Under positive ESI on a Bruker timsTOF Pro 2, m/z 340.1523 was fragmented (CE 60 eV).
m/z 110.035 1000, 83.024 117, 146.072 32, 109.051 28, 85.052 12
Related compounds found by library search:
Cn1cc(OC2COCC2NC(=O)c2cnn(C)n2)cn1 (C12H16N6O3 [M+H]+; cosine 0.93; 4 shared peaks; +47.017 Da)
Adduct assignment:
[M+H]+
MONOISOTOPIC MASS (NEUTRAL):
339.1444
Possible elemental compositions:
C16H17N7O2 (+1.9 ppm), C15H30ClNOS2 (-2.1 ppm), C15H21F4NO3 (-2.2 ppm), C17H22FNO5 (-9.4 ppm); 51 CHNOPSFCl formulas within 10 ppm
Empirical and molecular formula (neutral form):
C16H17N7O2
Unsaturation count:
12
Deduced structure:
Cn1cnc(C(=O)N2CCOCC2c2ncnn2-c2ccccc2)n1
Can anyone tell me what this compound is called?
4-(1-methyl-1H-1,2,4-triazole-3-carbonyl)-3-(1-phenyl-1H-1,2,4-triazol-5-yl)morpholine
